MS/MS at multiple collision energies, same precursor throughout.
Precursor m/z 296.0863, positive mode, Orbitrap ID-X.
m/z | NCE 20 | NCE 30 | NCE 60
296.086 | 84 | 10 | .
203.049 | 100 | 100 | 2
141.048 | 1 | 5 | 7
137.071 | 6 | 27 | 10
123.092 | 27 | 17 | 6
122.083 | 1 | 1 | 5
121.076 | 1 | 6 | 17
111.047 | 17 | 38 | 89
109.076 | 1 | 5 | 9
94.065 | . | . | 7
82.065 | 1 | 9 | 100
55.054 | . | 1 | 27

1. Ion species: [M+H]+
2. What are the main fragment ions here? 123.092 C7H11N2+, 121.076 C7H9N2+, 55.054 C4H7+
3. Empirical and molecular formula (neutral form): C13H14FN3O2S
4. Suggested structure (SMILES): O=S(=O)(Nc1ccc(F)cc1)c1cn2c(n1)CCCC2
